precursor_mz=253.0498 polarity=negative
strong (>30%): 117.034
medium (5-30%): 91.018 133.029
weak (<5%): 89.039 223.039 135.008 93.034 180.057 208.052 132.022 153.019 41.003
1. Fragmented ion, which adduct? [M-H]-
2. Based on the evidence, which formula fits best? C15H10O4
3. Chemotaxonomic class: Phenylpropanoids and polyketides > Flavonoids > Flavones
4. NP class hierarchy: Shikimates and Phenylpropanoids; Flavonoids
5. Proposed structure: O=c1cc(-c2ccc(O)cc2)oc2cc(O)ccc12
6. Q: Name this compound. 7,4'-Dihydroxyflavone
7. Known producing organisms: Glycyrrhiza inflata, Vicia faba, Glycyrrhiza yunnanensis, among others
8. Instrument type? Orbitrap ID-X
9. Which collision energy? NCE 60%
